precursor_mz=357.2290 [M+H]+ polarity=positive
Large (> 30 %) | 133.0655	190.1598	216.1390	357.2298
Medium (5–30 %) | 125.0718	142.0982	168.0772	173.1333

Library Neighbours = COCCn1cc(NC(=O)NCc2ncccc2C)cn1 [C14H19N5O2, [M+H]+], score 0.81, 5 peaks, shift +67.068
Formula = C20H28N4O2
Smiles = c1ccc(C2CCCCN2C(=O)NCCCc2nc(C)no2)c(C)c1C
Name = 2-(2,3-dimethylphenyl)-N-[3-(3-methyl-1,2,4-oxadiazol-5-yl)propyl]piperidine-1-carboxamide
Instrument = Bruker timsTOF Pro 2
Collision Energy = 20 eV
Ccs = 185.5
